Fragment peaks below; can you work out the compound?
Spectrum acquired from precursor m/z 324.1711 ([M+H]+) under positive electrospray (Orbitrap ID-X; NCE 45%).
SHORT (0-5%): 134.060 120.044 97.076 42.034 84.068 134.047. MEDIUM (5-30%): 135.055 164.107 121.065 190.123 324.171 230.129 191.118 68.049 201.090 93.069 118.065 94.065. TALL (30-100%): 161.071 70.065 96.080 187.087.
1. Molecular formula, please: C19H21N3O2
2. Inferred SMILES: c1ccc(OCCN2CCN(c3nc4ccccc4o3)CC2)cc1
3. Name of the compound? 2-[4-(2-Phenoxyethyl)piperazin-1-yl]-1,3-benzoxazole
